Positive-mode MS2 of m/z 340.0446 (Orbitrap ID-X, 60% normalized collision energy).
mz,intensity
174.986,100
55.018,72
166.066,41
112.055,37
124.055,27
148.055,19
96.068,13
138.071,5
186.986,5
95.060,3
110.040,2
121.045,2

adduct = [M+H]+
formula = C14H15BrFN3O
groups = amide, benzene ring, pyrazole, aryl fluoride, aryl bromide
smiles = Cc1nn(CCC(=O)Nc2ccc(F)cc2)c(C)c1Br
